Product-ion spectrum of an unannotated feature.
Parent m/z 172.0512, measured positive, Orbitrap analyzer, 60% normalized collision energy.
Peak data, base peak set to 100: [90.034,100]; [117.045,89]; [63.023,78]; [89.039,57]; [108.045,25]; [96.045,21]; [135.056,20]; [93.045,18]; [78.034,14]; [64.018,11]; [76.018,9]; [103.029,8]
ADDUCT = [M+H-H2O]+
FORMULA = C9H7N3O2
SMILES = O=C(O)c1cccnc1-n1cccn1
